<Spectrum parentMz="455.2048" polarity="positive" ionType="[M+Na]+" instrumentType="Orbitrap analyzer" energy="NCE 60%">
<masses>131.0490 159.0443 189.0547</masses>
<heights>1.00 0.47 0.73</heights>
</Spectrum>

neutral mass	432.2148
candidate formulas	C24H32O7 (+1.8 ppm), C18H28N10OS (-2.9 ppm), C20H31F3N4OS (-3.4 ppm), C22H29FN4O4 (-3.9 ppm), C14H31ClF2N8O3 (-4.6 ppm); 63 CHNOPSFCl formulas within 5 ppm
formula	C24H32O7
class	Dibenzylbutane lignans
np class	Shikimates and Phenylpropanoids > Lignans > Dibenzylbutane lignans
groups	methoxy; benzene ring
name	Niranthin
smiles	COCC(Cc1ccc(OC)c(OC)c1)C(COC)Cc1cc(OC)c2c(c1)OCO2
